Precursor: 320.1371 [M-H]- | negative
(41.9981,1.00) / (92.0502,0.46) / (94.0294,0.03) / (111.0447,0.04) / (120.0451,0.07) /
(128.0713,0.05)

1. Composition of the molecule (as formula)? C14H19N5O4
2. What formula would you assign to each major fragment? 128.0713 C6H10NO2-, 120.0451 C7H6NO-, 111.0447 C6H7O2-, 92.0502 C6H6N-, 41.9981 CNO-
3. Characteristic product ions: 41.9981 = cyanate
4. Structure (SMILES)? [N-]=[N+]=Nc1ccccc1COC(=O)NCCCCC(N)C(=O)O
5. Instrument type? Orbitrap ID-X
6. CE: 60% (normalized)
